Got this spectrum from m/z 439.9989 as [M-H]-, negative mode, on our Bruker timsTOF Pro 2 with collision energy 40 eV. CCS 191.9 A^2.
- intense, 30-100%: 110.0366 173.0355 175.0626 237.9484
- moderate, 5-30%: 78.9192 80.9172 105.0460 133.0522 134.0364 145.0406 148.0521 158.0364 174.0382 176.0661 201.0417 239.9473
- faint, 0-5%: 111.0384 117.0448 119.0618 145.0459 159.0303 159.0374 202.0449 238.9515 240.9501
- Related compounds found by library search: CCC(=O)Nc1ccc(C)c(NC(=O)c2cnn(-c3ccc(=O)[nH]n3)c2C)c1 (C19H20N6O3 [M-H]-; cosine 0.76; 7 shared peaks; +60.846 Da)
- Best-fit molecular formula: C16H11BrF3N5O2
- Parent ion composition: C16H10BrF3N5O2-
- MS2 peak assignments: 237.9484 C7H4BrF3N-, 201.0417 C9H5N4O2-, 175.0626 C8H7N4O-
- Are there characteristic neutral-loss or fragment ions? 78.9192 = bromide
- Elucidated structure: c1(=O)ccc(-n2ncc(C(=O)Nc3ccc(Br)c(C(F)(F)F)c3)c2C)n[nH]1
